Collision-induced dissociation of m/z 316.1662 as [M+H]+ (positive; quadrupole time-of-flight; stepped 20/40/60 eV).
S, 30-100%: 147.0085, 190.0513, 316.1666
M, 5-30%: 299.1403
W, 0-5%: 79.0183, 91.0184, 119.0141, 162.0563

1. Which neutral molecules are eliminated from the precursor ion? H3N (ammonia) to 299.1403
2. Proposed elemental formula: C17H21N3O3
3. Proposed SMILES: NC1CN(C(=O)c2ccc3c(c2)C(=O)NCCO3)CC12CCC2
